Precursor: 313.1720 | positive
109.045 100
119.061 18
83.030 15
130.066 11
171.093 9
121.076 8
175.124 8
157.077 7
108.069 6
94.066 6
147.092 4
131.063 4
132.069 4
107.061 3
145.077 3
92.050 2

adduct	[M+H]+
candidate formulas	C10H24N4O7 (+0.7 ppm), C19H21FN2O (+3.0 ppm), C14H21F5N2 (+7.2 ppm); 27 CHNOPSFCl formulas within 10 ppm
formula	C19H21FN2O
groups	amide; aniline nitrogen; benzene ring; piperidine; aryl fluoride
name	2-(3-fluorophenyl)-N-[2-(piperidin-1-yl)phenyl]acetamide
smiles	O=C(Cc1cccc(F)c1)Nc1ccccc1N1CCCCC1
instrument	Bruker timsTOF Pro 2
collision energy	60 eV
ccs	171.8
